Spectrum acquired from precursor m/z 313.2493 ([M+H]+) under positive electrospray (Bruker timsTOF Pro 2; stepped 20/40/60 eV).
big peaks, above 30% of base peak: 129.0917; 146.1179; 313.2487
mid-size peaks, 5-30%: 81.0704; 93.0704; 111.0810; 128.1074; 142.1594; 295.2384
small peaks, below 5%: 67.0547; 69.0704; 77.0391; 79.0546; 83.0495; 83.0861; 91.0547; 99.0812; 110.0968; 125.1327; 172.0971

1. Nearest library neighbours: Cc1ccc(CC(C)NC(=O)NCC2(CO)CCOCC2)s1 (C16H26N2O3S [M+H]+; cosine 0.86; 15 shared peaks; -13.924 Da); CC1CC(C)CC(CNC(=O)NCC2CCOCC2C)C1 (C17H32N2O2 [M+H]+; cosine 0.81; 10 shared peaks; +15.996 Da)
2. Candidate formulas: C17H32N2O3 (+2.3 ppm), C15H29FN6 (-5.6 ppm), C17H32F4 (-6.4 ppm), C10H29FN8O2 (+7.3 ppm), C12H30F2N6O (-9.3 ppm)
3. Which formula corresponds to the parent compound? C17H32N2O3
4. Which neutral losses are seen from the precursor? H2O (water) to 295.2384
5. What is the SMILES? CCC1(CNC(=O)NCC2(CO)CCOCC2)CCCCC1
6. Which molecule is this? 3-[(1-ethylcyclohexyl)methyl]-1-{[4-(hydroxymethyl)oxan-4-yl]methyl}urea
